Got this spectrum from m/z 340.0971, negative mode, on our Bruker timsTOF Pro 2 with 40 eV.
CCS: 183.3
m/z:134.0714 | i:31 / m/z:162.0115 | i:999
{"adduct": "[M-H]-", "formula": "C17H16ClN5O", "fragments": "162.0115 C9H5ClN-; 134.0714 C7H8N3-", "rdbe": "12", "groups": "amide, benzene ring, pyridine, aryl chloride", "smiles": "Cc1nc2n(n1)CC(NC(=O)c1ccnc3cc(Cl)ccc13)CC2"}
